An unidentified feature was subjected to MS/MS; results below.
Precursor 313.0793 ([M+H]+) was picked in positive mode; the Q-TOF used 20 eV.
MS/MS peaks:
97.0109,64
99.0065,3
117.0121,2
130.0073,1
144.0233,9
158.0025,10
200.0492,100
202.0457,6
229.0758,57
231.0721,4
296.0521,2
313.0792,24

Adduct [M+H]+ -> M = 313.0793 - 1.0073 = 312.0720 Da
Accurate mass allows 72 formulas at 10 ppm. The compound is C12H16N4O2S2 (+1.8 ppm, 7 rings plus double bonds).
Candidate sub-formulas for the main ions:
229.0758 C8H13N4O2S+, loss of C4H4S
200.0492 C7H10N3O2S+, loss of C5H7NS
158.0025 C4H4N3O2S+, loss of C8H13NS
144.0233 C4H6N3OS+, loss of C8H11NOS
97.0109 C5H5S+, loss of C7H12N4O2S
Substructures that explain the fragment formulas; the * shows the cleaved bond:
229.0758 *CNC(=O)CSc1nnc(O)n1CCC
200.0492 *C(=O)CSc1nnc(O)n1CCC
158.0025 *C(=O)CSc1nnc(O)n1*
97.0109 *Cc1cccs1
Answer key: 2-[(5-hydroxy-4-propyl-4H-1,2,4-triazol-3-yl)sulfanyl]-N-[(thiophen-2-yl)methyl]acetamide (C12H16N4O2S2); SMILES CCCn1c(O)nnc1SCC(=O)NCc1cccs1
